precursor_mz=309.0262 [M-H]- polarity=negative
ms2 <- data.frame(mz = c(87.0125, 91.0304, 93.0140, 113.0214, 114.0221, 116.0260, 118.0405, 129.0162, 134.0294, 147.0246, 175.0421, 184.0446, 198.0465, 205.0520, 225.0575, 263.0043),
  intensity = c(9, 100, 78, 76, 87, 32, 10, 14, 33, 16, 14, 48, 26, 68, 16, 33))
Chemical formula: C12H8F2N4O2S
Which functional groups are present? sulfonamide; benzene ring; pyridine; aryl fluoride
Structural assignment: O=S(=O)(Nc1nc2ccccn2n1)c1c(F)cccc1F
MS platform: Bruker timsTOF Pro 2
Which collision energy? 40 eV
Collision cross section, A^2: 251.4
